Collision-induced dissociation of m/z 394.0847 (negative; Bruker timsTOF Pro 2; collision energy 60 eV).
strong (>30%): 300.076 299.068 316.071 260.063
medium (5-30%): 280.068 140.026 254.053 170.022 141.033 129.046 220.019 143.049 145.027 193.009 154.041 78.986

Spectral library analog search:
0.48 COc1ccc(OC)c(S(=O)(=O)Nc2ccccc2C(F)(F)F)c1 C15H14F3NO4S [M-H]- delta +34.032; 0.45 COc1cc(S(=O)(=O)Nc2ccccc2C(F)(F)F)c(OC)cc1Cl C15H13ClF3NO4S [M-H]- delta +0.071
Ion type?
[M-H]-
Write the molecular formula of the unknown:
C18H16F3N3O2S
Annotate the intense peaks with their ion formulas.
300.076 C16H9F3N3-, 280.068 C16H8F2N3-, 170.022 C8H3F3N-, 140.026 C8H2N3-, 129.046 C8H5N2-
Compute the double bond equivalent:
11
Top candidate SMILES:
CC(Nc1ncnc2ccc(S(C)(=O)=O)cc12)c1cccc(C(F)(F)F)c1
